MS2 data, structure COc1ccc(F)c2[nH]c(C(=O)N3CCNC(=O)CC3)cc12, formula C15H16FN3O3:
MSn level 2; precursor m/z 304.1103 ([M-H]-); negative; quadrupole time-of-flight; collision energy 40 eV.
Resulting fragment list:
[117.0459, 8] [149.0278, 100][C8H4FNO-] [175.0445, 3][C10H6FNO-] [176.0516, 4][C10H7FNO-] [177.0240, 3][C9H4FNO2-] [193.0411, 2] [206.0487, 2] [218.0483, 32] [289.0874, 18][C14H12FN3O3-]
